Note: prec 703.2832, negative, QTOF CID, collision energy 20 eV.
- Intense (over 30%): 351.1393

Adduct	[2M-H]-
Formula	C17H24N2O4S
